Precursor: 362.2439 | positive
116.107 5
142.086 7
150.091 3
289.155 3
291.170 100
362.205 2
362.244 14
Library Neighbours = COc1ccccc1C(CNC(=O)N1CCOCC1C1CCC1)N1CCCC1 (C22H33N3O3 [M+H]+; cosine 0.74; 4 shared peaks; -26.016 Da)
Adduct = [M+H]+
Candidate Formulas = C20H31N3O3 (+0.2 ppm), C18H33F2N3S (+0.8 ppm), C15H32ClN7O (+2.6 ppm), C14H32N7O2P (+3.1 ppm), C13H28FN9O2 (+4.5 ppm); 11 CHNOPSFCl formulas within 5 ppm
Formula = C20H31N3O3
Fragments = 291.170 C16H23N2O3+, 150.091 C9H12NO+, 142.086 C7H12NO2+, 116.107 C6H14NO+
Neutral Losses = C4H9N (pyrrolidine) to 291.170
Smiles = COc1ccc(C(CNC(=O)N2CCOC(C)(C)C2)N2CCCC2)cc1
Instrument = Orbitrap ID-X
Collision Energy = 20% (normalized)
